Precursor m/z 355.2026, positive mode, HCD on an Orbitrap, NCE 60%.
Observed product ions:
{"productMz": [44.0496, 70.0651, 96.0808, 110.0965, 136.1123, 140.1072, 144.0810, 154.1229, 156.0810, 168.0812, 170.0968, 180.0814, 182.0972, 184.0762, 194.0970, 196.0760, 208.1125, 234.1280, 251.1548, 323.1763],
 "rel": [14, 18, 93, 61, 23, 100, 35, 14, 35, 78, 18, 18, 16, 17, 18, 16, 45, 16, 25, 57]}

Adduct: [M+H]+
Formula: C21H26N2O3
Name: Minovincinine
Smiles: COC(=O)C1=C2Nc3ccccc3C23CCN2CCCC(C(C)O)(C1)C23
Main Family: Apocynaceae
